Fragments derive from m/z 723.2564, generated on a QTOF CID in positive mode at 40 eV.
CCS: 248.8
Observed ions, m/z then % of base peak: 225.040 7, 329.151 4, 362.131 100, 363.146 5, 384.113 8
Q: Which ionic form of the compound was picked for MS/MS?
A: [2M+H]+
Q: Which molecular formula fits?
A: C18H17F2N3O3
Q: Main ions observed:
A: 362.131 C18H18F2N3O3+
